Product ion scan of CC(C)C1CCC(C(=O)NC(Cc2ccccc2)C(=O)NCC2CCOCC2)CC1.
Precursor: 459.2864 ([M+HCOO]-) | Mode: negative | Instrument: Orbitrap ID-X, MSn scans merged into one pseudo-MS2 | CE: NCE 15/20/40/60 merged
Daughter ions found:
Major (over 30%): 413.2793 [C25H37N2O3-],44.9976,244.1326 [C15H18NO2-]
Moderate (5 to 30%): 146.0601 [C9H8NO-],168.1380 [C10H18NO-],41.9981 [CNO-],131.0492 [C9H7O-],363.1327
